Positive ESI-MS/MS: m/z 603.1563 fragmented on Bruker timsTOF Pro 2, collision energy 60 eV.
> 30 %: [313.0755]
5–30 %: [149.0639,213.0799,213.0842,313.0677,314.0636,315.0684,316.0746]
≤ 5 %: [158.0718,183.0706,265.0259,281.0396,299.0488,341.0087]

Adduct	[2M+Na]+
Neutral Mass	290.0837
Formula	C13H14N4O2S
Groups	lactam; methoxy; thioether; benzene ring
Smiles	COc1ccccc1N1CCC(Sc2nnc[nH]2)C1=O
